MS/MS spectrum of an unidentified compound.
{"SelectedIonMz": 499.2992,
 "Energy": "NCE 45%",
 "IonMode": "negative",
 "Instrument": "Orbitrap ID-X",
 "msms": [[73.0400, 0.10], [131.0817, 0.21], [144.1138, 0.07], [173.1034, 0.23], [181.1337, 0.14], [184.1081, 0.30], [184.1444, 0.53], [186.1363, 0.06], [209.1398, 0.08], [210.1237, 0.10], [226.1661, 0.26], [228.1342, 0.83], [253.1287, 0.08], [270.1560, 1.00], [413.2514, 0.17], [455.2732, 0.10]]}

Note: [M-H]- assumed; M = 499.2992 + 1.0073 = 500.3065 Da.
The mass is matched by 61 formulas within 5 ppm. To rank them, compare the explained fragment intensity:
C19H42F2N8O3S -0.8 ppm, 100%
C21H40N8O6 -1.2 ppm, 100%
C22H41FN8O2S +1.5 ppm, 100%
Candidate C21H40N8O6 preferred (-1.2 ppm, RDBE 6); candidates such as C19H42F2N8O3S achieve the same coverage only with more heteroatom kinds.
Given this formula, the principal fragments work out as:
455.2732 C19H35N8O5-, loss of C2H4O
413.2514 C18H33N6O5-, loss of C3H6N2O
270.1560 C11H20N5O3-, loss of C10H19N3O3
186.1363 C7H16N5O-, loss of C14H23N3O5
144.1138 C6H14N3O-, loss of C15H25N5O5
Observed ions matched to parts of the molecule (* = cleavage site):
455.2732 *C(N)C(=O)NC(CCCCN)C(=O)N1CCCC1C(=O)NC(CCCN=C(N)N)C(=O)O
270.1560 *N1CCCC1C(=O)NC(CCCN=C(N)N)C(=O)O
144.1138 *C(=O)C(*)CCCN=C(N)N
The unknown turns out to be Tuftsin; its formula is C21H40N8O6 and its SMILES is CC(O)C(N)C(=O)NC(CCCCN)C(=O)N1CCCC1C(=O)NC(CCCN=C(N)N)C(=O)O.
